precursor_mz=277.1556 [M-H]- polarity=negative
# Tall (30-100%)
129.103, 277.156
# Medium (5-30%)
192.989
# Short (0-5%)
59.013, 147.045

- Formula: C15H22N2O3
- Class-specific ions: 59.013 = acetate or sugar cross-ring ion
- Molecule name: 3-(2-amino-2-ethylbutanamido)-3-phenylpropanoic acid
- Putative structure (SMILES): CCC(N)(CC)C(=O)NC(CC(=O)O)c1ccccc1
- Which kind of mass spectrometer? Orbitrap ID-X
- Collision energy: 20% (normalized)
